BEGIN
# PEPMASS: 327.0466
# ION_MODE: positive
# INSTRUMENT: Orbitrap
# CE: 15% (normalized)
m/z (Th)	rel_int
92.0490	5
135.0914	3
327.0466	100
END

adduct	[M+H]+
neutral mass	326.0395
candidate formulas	C13H14N2O4S2 (-0.5 ppm), C12H16ClFO5S (+0.7 ppm), C9H18F3O3PS2 (+1.9 ppm), C8H9F3N6O3S (-4.8 ppm); 52 CHNOPSFCl formulas within 5 ppm
formula	C13H14N2O4S2
fragments	92.0490 C6H6N+
smiles	CC(C(=O)O)N(Cc1cccnc1)S(=O)(=O)c1ccsc1
name	2-{N-[(pyridin-3-yl)methyl]thiophene-3-sulfonamido}propanoic acid
